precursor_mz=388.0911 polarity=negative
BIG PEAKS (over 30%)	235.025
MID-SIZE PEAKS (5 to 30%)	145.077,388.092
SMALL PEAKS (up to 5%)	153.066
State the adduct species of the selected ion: [M-H]-
Top-ranked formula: C17H19N5O2S2
Substructures: aniline nitrogen, thioether, benzene ring, pyrimidine
Give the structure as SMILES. Cc1cccc(Nc2nnc(SCc3cc(=O)n(C)c(=O)n3C)s2)c1C
Instrument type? Bruker timsTOF Pro 2
CE: 20 eV
Collision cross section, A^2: 199.4
